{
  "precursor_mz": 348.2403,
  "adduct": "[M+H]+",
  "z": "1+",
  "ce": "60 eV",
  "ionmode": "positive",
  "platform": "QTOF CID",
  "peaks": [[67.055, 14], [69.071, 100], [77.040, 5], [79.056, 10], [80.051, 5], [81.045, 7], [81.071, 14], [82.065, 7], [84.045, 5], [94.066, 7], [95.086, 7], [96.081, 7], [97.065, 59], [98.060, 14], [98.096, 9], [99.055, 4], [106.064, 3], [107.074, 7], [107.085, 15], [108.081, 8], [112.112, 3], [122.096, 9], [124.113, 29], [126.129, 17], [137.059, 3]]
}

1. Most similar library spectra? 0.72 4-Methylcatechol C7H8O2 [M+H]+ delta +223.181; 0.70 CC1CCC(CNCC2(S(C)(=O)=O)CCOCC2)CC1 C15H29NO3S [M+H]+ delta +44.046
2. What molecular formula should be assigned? C18H29N5O2
3. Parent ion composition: C18H30N5O2+
4. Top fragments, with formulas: 126.129 C8H16N+, 124.113 C8H14N+, 107.085 C8H11+, 98.060 C5H8NO+, 97.065 C6H9O+, 81.071 C6H9+, 69.071 C5H9+, 67.055 C5H7+
5. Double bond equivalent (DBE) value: 7
6. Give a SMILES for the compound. CCC1(C(=O)N2CCC(NC(=O)Cn3ccnn3)CC(C)(C)C2)CC1
